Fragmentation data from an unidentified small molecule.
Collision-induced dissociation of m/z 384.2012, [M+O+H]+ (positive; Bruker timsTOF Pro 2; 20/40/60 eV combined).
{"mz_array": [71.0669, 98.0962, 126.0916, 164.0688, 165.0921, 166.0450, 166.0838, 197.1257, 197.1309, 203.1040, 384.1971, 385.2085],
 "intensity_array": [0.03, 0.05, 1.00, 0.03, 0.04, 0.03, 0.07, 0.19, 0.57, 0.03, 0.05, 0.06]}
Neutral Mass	367.2008
Precursor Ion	C20H26N5O3+
Fragments	164.0688 C9H10NO2+; 126.0916 C7H12NO+; 98.0962 C6H12N+
Formula	C20H25N5O2
Rdbe	11
Groups	amide, lactam, benzene ring
Smiles	CCC(C(=O)N1CCn2c(Cc3ccccc3)nnc2C1)N1CCCC1=O
Name	1-(1-{3-benzyl-5H,6H,7H,8H-[1,2,4]triazolo[4,3-a]pyrazin-7-yl}-1-oxobutan-2-yl)pyrrolidin-2-one
